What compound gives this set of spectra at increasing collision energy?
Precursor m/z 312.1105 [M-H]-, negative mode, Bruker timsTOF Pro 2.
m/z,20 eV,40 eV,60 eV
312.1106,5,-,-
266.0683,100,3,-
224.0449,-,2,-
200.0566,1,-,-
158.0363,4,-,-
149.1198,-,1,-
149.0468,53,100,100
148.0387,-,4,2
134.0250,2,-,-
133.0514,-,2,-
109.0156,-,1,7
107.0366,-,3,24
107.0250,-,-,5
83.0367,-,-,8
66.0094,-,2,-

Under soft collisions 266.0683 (C13H8N5O2-) leads; under hard collisions 149.0468 (C6H5N4O-) leads.
Write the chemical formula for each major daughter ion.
266.0683 C13H8N5O2-, 149.0468 C6H5N4O-, 107.0366 C4H3N4-
Suggest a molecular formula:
C15H15N5O3
Enter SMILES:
CCOC(=O)Nc1ccc(Oc2cc(C)nc3ncnn23)cc1
